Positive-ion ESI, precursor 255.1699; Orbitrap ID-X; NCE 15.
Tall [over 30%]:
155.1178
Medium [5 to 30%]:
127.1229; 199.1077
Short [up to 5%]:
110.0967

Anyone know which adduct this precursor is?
[M+H]+
Computed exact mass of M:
254.1630
Parent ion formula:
C13H23N2O3+
Characteristic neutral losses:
C4H8 (butene) to 199.1077, C5H8O2 (C5H8O2 (Boc group as isobutene + CO2)) to 155.1178
Q: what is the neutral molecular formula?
C13H22N2O3
Double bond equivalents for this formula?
4
Which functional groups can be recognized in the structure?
lactam; carbamate; piperidine
Structure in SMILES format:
C(=O)(OC(C)(C)C)N1CCCCC12CCNC2=O
